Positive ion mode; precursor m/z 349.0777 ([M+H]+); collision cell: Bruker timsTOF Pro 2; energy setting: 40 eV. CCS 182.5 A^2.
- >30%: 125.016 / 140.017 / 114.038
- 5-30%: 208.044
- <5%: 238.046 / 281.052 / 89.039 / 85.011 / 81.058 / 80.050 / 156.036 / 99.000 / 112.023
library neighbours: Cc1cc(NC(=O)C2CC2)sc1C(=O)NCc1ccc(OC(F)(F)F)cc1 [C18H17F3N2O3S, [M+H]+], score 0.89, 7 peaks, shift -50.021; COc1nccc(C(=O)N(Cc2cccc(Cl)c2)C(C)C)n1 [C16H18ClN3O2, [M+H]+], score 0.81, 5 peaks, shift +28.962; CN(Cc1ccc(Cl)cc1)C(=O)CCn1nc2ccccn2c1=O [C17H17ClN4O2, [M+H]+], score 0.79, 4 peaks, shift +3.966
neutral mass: 348.0699
formula: C17H17ClN2O2S
fragments: 140.017 C6H6NOS+, 125.016 C7H6Cl+, 114.038 C5H8NS+
smiles: Cc1cc(NC(=O)C2CC2)sc1C(=O)NCc1ccccc1Cl
